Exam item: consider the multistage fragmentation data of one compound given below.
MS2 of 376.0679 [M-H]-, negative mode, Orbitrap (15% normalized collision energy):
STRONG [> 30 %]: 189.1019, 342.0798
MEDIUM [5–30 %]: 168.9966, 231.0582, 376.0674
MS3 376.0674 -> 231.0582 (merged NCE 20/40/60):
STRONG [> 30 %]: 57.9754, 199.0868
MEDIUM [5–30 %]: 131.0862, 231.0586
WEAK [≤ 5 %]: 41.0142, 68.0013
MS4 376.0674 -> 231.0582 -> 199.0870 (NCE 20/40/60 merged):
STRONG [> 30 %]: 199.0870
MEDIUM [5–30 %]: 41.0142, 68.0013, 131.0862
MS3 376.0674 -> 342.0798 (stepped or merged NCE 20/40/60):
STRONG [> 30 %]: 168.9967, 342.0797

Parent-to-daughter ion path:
C18H16ClFN3OS- -(H2S)-> C18H14ClFN3O-
formula	C18H17ClFN3OS
class	Benzene and substituted derivatives / Halobenzenes
smiles	C(=O)(NNC(=S)Nc1ccc(F)c(Cl)c1)C1CC1c1ccc(C)cc1
